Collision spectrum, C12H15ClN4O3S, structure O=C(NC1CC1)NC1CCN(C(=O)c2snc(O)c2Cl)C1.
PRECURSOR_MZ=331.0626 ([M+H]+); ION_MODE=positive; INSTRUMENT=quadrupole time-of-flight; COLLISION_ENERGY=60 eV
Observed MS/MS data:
above 30% of base peak: 161.942 [C4HClNO2S+] | 5-30%: 90.941 118.936 [C3ClOS+]
CCS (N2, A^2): 171.9
